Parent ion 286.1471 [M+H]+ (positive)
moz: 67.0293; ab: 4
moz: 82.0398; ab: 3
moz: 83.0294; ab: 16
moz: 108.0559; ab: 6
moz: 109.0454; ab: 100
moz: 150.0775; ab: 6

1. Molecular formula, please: C15H16FN5
2. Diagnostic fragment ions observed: 109.0454 = fluorobenzyl
3. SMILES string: Fc1ccc(CC(C)Nc2cc(C)nc3ncnn23)cc1
4. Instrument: Bruker timsTOF Pro 2
5. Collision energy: 60 eV
6. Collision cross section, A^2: 161.3
